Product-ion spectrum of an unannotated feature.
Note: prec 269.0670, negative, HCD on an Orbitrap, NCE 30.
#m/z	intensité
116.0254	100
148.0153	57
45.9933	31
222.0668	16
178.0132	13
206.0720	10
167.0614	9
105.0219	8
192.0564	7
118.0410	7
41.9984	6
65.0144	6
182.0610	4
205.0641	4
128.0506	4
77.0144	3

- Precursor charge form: [M-H]-
- What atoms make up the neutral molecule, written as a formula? C13H10N4O3
- Identify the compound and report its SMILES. O=[N+]([O-])c1ccc(NCc2ccccc2)c2nonc12
